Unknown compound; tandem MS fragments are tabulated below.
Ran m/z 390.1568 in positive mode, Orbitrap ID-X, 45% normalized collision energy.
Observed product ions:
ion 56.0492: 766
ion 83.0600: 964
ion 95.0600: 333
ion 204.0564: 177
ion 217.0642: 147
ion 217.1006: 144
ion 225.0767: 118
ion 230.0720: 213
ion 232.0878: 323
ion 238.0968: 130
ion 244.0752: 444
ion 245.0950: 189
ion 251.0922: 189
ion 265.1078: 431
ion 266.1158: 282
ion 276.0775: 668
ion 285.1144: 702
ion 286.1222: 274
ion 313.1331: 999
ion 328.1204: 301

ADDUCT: [M+H]+
NEUTRAL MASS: 389.1499
PRECURSOR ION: C18H21FN5O4+
FRAGMENTS: 285.1144 C15H14FN4O+; 83.0600 C4H7N2+; 56.0492 C3H6N+
FORMULA: C18H20FN5O4
RDBE: 11
CLASS: Naphthyridines
GROUPS: carboxylic acid, primary amine, aniline nitrogen, pyridine, aryl fluoride
NAME: Gemifloxacin
SMILES: CON=C1CN(c2nc3c(cc2F)c(=O)c(C(=O)O)cn3C2CC2)CC1CN
